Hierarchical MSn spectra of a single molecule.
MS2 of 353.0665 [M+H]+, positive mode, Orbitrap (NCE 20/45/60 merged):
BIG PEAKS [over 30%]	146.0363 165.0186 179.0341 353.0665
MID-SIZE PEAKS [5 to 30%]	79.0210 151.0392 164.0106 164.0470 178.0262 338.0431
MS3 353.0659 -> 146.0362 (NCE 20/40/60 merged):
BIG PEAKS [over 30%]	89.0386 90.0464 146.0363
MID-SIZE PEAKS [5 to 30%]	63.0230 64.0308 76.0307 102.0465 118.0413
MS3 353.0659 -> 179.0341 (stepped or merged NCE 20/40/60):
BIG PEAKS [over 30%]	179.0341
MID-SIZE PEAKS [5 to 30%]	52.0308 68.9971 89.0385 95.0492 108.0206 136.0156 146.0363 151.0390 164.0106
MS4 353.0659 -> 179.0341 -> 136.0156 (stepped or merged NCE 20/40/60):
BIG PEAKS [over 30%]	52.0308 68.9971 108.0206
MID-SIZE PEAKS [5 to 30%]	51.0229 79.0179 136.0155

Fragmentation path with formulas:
C19H13O7+ -(C10H7O5)-> C9H6O2+
C19H13O7+ -(C10H6O3)-> C9H7O4+ -(C2H3O)-> C7H4O3+
Formula	C19H12O7
Smiles	COc1cc2cc(Oc3ccc4ccc(=O)oc4c3)c(=O)oc2cc1O
Name	Daphnoretin
